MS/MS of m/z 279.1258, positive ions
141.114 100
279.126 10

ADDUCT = [M+H]+
FORMULA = C13H15FN4O2
GROUPS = amide; phenol; benzene ring; aryl fluoride
SMILES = CC(C)c1nc(NC(=O)c2c(O)cccc2F)n(C)n1
NAME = 2-fluoro-6-hydroxy-N-[1-methyl-3-(propan-2-yl)-1H-1,2,4-triazol-5-yl]benzamide
INSTRUMENT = Bruker timsTOF Pro 2
COLLISION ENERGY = 20 eV
CCS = 162.8
